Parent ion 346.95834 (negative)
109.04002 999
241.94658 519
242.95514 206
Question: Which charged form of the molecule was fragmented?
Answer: [M+Cl]-
Question: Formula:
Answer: C13H10Cl2N2OS
Question: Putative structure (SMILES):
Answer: O=C(Nc1nc(-c2ccc(Cl)c(Cl)c2)cs1)C1CC1
Question: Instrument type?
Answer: Orbitrap ID-X
Question: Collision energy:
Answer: NCE 60
